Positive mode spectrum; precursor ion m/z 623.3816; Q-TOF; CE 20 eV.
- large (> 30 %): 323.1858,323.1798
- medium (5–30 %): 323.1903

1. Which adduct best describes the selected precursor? [2M+Na]+
2. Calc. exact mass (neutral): 300.1950
3. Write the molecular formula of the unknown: C17H24N4O
